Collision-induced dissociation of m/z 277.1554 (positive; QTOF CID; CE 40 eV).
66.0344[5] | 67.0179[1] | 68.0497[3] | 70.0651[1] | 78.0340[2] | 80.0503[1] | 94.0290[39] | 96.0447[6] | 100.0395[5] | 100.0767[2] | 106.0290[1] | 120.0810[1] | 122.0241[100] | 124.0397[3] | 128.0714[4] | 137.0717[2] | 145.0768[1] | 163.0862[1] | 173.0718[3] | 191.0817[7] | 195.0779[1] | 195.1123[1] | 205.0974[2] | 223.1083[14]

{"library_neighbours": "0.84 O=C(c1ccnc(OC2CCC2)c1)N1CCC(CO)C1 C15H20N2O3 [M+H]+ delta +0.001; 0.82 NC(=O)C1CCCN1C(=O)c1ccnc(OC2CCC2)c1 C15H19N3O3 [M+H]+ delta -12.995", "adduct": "[M+H]+", "candidate_formulas": "C8H20N8OS (+0.2 ppm), C15H20N2O3 (+2.6 ppm), C15H23ClF2 (+9.0 ppm); 14 CHNOPSFCl formulas within 10 ppm", "formula": "C15H20N2O3", "fragments": "223.1083 C11H15N2O3+; 191.0817 C10H11N2O2+; 128.0714 C6H10NO2+; 122.0241 C6H4NO2+; 100.0395 C4H6NO2+; 96.0447 C5H6NO+; 94.0290 C5H4NO+; 66.0344 C4H4N+", "groups": "amide; methoxy; pyridine; pyrrolidine", "smiles": "COC1CCN(C(=O)c2ccnc(OC3CCC3)c2)C1"}
